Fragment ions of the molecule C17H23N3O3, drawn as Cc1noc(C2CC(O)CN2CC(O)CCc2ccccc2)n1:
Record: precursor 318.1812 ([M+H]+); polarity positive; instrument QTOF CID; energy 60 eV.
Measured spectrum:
#ProductMz	I	Annotation
68.050	222	C4H6N+
80.050	100	C5H6N+
86.060	96	C4H8NO+
91.054	999	C7H7+
105.070	108	C8H9+
116.063	88	C9H8+
129.070	69	C10H9+
131.086	190	C10H11+
CCS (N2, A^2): 175.2
